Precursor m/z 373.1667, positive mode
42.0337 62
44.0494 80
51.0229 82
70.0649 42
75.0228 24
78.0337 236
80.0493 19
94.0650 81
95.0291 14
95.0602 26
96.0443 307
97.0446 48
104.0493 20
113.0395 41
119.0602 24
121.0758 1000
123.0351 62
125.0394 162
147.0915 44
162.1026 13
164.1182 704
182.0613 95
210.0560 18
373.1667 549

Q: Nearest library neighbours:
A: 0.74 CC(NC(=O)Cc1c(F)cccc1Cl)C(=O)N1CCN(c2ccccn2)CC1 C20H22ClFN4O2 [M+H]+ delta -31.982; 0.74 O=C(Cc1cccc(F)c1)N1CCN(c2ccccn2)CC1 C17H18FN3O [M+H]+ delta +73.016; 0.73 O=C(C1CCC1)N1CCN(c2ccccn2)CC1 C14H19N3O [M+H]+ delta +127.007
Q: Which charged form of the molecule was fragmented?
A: [M+H]+
Q: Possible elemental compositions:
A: C11H22F6N4O3 (-0.5 ppm), C11H25FN6O5S (+0.8 ppm), C19H21FN4O3 (-0.9 ppm), C10H23F2N8O3P (-1.2 ppm), C14H25ClN8S (-4.6 ppm); 42 CHNOPSFCl formulas within 5 ppm
Q: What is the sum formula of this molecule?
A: C19H21FN4O3
Q: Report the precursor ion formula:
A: C19H22FN4O3+
Q: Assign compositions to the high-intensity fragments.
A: 164.1182 C9H14N3+; 125.0394 C7H6FO+; 121.0758 C7H9N2+; 96.0443 C5H6NO+; 78.0337 C5H4N+
Q: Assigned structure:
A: O=C(COc1ccc(F)cc1)NCC(=O)N1CCN(c2ccccn2)CC1
Q: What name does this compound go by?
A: 2-(4-FLUOROPHENOXY)-N-{2-OXO-2-[4-(PYRIDIN-2-YL)PIPERAZIN-1-YL]ETHYL}ACETAMIDE
Q: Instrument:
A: Orbitrap ID-X, MSn scans merged into one pseudo-MS2
Q: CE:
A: NCE 20/30/40/60 merged
